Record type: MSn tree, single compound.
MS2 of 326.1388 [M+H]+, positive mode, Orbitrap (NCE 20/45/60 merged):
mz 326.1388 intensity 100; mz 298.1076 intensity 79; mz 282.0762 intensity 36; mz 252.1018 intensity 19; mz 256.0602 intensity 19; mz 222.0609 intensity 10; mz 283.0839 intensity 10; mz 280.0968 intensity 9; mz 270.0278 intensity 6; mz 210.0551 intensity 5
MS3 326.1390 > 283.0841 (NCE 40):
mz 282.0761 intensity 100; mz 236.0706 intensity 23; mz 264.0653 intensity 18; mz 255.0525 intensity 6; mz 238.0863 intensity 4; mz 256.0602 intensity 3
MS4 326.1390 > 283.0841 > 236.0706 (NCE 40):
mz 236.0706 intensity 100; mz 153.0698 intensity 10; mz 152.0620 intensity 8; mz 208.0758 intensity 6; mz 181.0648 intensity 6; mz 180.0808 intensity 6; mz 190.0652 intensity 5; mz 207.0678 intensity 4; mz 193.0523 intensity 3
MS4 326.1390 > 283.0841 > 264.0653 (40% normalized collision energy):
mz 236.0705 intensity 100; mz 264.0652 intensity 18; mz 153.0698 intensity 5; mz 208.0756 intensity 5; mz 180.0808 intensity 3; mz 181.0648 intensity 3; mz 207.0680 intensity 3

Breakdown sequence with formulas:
C19H20NO4+ -(C3H7)-> C16H13NO4+ -(CH3O2)-> C15H10NO2+
C19H20NO4+ -(C3H7)-> C16H13NO4+ -(H3O)-> C16H10NO3+
FORMULA: C19H19NO4
NAME: ethyl 7-isopropyl-2-methyl-5-oxo-5H-chromeno[2,3-b]pyridine-3-carboxylate
SMILES: CCOC(=O)c1cc2c(=O)c3cc(C(C)C)ccc3oc2nc1C
